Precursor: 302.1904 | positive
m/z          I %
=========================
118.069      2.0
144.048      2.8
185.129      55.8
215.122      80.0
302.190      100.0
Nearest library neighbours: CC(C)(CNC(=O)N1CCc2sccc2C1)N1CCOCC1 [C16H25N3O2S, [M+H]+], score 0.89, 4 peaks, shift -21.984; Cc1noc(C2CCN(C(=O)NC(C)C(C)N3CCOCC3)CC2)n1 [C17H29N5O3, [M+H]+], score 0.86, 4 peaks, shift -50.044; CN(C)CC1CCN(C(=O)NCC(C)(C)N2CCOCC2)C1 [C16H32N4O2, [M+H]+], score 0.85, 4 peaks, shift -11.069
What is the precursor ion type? [M+H]+
Formula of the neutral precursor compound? C14H27N3O2S
Parent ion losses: C4H9NO (morpholine) to 215.122
Which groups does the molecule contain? tertiary amine; urea; thioether; morpholine
Assigned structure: CC(NC(=O)N1CCCSCC1)C(C)N1CCOCC1
Identity: N-[3-(morpholin-4-yl)butan-2-yl]-1,4-thiazepane-4-carboxamide
Instrument: Bruker timsTOF Pro 2
Which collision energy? 20 eV
CCS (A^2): 169.5
